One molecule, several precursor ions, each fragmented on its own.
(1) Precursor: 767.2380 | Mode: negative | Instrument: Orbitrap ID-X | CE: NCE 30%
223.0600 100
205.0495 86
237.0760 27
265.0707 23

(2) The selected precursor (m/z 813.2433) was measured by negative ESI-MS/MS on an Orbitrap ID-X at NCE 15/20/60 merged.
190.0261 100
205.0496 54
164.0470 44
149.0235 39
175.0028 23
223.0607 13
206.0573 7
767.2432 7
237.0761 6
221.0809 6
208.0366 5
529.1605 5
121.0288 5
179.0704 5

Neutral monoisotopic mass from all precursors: 768.2453 from 767.2380 as [M-H]-, 768.2451 from 813.2433 as [M+HCOO]-.
Question: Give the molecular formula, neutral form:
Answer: C35H44O19
Question: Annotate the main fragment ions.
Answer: from the [M-H]- precursor, 265.0707 C13H13O6-, 237.0760 C12H13O5-, 223.0600 C11H11O5-, 205.0495 C11H9O4-
Question: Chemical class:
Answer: Cinnamic acids and derivatives
Question: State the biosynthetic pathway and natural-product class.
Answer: Shikimates and Phenylpropanoids / Lignans
Question: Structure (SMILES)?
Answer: COc1cc(C=CC(=O)OCC2OC(OC3(CO)OC(CO)C(O)C3OC(=O)C=Cc3cc(OC)c(OC)c(OC)c3)C(O)C(O)C2O)cc(OC)c1O
Question: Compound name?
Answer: Tenuifoliside C
